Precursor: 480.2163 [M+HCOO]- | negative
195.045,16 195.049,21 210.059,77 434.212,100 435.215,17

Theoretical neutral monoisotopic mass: 435.2192. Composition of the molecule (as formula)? C22H33N3O4S. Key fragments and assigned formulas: 434.212 C22H32N3O4S-, 210.059 C10H12NO2S-, 195.049 C10H11O2S-. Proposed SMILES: O=C(NCCN1CCOCC1)C1CCN(S(=O)(=O)c2ccc3c(c2)CCCC3)CC1. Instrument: Bruker timsTOF Pro 2. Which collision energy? 40 eV. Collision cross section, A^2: 211.6.
